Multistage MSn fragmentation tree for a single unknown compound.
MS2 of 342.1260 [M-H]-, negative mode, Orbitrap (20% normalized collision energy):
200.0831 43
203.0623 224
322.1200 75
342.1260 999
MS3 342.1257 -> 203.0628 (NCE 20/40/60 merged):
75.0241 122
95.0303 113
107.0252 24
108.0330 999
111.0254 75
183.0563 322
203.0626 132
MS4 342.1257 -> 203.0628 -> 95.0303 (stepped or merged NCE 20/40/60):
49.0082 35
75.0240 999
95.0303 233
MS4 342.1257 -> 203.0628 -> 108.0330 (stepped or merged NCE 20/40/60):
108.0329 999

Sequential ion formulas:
C18H17FN3O3- -(C7H9NO2)-> C11H8FN2O- -(C5H4N2O)-> C6H4F-
C18H17FN3O3- -(C7H9NO2)-> C11H8FN2O- -(C6H4F)-> C5H4N2O-
Formula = C18H18FN3O3
Smiles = O=C(CC1CCCC(=O)N1)Nc1ccc(Oc2ccccc2F)nc1
